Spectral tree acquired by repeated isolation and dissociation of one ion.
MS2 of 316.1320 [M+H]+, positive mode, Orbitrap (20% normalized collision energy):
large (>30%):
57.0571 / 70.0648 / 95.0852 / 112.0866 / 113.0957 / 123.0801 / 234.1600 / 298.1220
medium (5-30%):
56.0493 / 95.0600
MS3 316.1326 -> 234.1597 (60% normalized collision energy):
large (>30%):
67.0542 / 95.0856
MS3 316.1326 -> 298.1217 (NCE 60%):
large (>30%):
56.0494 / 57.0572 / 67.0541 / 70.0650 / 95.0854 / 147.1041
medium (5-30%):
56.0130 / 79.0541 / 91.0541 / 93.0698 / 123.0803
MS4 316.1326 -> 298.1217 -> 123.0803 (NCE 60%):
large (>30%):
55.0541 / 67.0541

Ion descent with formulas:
C13H22N3O4S+ -(H2O)-> C13H20N3O3S+
Q: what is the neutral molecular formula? C13H21N3O4S. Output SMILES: CC1CCC(O)(c2nc(CS(=O)(=O)NC3CC3)no2)CC1.
